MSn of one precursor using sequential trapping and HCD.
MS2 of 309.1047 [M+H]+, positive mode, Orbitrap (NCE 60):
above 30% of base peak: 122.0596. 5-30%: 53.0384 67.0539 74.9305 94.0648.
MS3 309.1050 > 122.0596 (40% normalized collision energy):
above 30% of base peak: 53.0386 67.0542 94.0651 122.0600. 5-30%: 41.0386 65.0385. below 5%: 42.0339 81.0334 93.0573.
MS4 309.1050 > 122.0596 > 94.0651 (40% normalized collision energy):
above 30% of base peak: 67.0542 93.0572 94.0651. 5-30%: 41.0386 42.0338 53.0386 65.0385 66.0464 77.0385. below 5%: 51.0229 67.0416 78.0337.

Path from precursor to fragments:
C15H15F2N2O3+ -(C8H7F2NO2)-> C7H8NO+ -(CO)-> C6H8N+
1. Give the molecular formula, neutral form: C15H14F2N2O3
2. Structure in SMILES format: Cc1cc(C(=O)NC(C(=O)O)c2cc(F)ccc2F)c(C)[nH]1
